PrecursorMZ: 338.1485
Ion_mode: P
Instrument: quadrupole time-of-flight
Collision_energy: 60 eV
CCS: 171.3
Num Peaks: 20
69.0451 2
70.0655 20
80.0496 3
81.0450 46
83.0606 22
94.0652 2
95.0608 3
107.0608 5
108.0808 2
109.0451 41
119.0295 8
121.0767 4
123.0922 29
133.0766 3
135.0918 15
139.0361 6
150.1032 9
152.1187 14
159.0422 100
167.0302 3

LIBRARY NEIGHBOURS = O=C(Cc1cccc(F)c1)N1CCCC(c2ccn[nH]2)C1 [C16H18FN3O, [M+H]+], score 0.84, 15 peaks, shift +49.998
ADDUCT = [M+H]+
FORMULA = C17H18F3N3O
FRAGMENTS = 159.0422 C8H6F3+, 152.1187 C8H14N3+, 135.0918 C8H11N2+, 123.0922 C7H11N2+, 109.0451 C7H6F+, 83.0606 C4H7N2+, 81.0450 C4H5N2+, 70.0655 C4H8N+
SMILES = O=C(Cc1ccc(C(F)(F)F)cc1)N1CCCC(c2ccn[nH]2)C1
